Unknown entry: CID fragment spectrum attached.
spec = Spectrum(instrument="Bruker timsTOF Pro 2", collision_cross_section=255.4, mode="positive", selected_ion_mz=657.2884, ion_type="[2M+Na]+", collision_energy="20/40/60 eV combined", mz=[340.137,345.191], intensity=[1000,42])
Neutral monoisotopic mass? 317.1488. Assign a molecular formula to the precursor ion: C30H38N10NaO6+. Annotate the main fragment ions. 340.137 C15H19N5NaO3+. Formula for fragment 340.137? C15H19N5NaO3+. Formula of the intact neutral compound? C15H19N5O3. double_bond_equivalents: 9. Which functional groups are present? amide, methoxy, pyrrolidine. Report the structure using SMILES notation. COC1CN(C(=O)c2noc3c2CCCC3)CC1c1c[nH]nn1. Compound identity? 3-[(3S,4S)-3-methoxy-4-(1H-1,2,3-triazol-4-yl)pyrrolidine-1-carbonyl]-4,5,6,7-tetrahydro-1,2-benzoxazole.
